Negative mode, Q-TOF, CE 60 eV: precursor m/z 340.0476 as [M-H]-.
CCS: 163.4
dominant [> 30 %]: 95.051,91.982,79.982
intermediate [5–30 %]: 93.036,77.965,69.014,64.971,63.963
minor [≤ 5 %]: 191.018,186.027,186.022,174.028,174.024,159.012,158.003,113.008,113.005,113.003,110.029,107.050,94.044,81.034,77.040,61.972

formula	C12H14F3NO5S
groups	carboxylic acid; sulfonamide; pyrrolidine; furan; trifluoromethyl
smiles	Cc1cc(S(=O)(=O)N2CC(C(=O)O)C(C(F)(F)F)C2)c(C)o1
